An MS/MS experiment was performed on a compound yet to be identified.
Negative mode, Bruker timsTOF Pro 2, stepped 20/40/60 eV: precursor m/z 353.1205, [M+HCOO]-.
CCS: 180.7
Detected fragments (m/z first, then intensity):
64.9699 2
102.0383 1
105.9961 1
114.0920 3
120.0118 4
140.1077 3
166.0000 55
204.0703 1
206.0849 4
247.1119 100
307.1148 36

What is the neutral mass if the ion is [M+HCOO]-? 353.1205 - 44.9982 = 308.1223 Da.
40 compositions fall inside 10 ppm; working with C12H24N2O3S2 (-1.7 ppm; RDBE 2).
Explaining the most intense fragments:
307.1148 C12H23N2O3S2-, loss of formic acid from the adduct (CH2O2)
247.1119 C10H19N2O3S-, loss of C3H6O2S
206.0849 C8H16NO3S-, loss of C5H9NO2S
166.0000 C4H8NO2S2-, loss of C9H17NO3
120.0118 C3H6NO2S-, loss of C10H19NO3S
Pieces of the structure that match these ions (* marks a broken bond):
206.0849 *S(=O)(=O)CCNC(=O)C(CC)CC
166.0000 *S(=O)(=O)N1CCSCC1
Taken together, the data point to CCC(CC)C(=O)NCCS(=O)(=O)N1CCSCC1 (C12H24N2O3S2).
